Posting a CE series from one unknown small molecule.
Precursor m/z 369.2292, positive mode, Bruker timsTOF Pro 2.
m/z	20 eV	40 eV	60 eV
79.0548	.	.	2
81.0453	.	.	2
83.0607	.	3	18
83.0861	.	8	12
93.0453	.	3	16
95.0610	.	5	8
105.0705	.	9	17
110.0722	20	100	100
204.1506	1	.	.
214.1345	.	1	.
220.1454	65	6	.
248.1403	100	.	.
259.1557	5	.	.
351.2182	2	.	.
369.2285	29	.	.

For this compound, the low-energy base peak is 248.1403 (C13H18N3O2+) and the high-energy base peak is 110.0722 (C5H8N3+).
ADDUCT	[M+H]+
FRAGMENTS	248.1403 C13H18N3O2+; 220.1454 C12H18N3O+; 110.0722 C5H8N3+; 105.0705 C8H9+; 93.0453 C5H5N2+; 83.0861 C6H11+; 83.0607 C4H7N2+
FORMULA	C21H28N4O2
SMILES	Cc1ccc(CNC(=O)C(Cc2c[nH]cn2)NC(=O)C2CCCCC2)cc1
